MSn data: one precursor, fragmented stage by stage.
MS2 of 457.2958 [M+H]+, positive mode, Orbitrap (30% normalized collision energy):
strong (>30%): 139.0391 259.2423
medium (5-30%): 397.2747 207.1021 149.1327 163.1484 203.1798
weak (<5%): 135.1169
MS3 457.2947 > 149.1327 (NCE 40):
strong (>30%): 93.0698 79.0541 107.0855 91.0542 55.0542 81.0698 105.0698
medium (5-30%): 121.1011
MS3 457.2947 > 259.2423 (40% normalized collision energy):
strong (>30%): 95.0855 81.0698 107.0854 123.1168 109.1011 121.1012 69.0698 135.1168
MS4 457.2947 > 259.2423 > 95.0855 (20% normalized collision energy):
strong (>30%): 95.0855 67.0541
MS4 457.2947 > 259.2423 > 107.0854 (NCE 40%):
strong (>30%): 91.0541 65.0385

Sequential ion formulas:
C28H41O5+ -(C17H24O5)-> C11H17+
C28H41O5+ -(C9H10O5)-> C19H31+ -(C12H20)-> C7H11+
C28H41O5+ -(C9H10O5)-> C19H31+ -(C11H20)-> C8H11+
FORMULA	C28H40O5
NAME	Chevalone C
SMILES	CC(=O)OC1CCC2(C)C(CCC3(C)C4Cc5c(oc(C)cc5=O)OC4(C)CCC32)C1(C)C
